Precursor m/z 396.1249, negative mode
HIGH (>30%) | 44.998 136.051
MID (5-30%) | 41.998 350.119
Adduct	[M+HCOO]-
Formula	C16H19ClFN5O
Fragments	350.119 C16H18ClFN5O-, 136.051 C6H6N3O-, 41.998 CNO-
Smiles	Cc1cc(CNC(=O)N2CCN(c3ccc(F)cc3Cl)CC2)n[nH]1
Instrument	Orbitrap ID-X
Collision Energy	NCE 20%
